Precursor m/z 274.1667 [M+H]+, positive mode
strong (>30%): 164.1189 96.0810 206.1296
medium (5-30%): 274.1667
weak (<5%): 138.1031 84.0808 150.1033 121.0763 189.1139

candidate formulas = C14H19N5O (+1.7 ppm), C14H27NS2 (+3.4 ppm), C9H19F4N5 (+6.5 ppm); 9 CHNOPSFCl formulas within 10 ppm
formula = C14H19N5O
precursor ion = C14H20N5O+
groups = tertiary amine; pyrrolidine; pyrazole
smiles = c1cnn(CC2CCCN2Cc2noc(C3CC3)n2)c1
instrument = Bruker timsTOF Pro 2
collision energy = 20 eV
ccs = 162.3
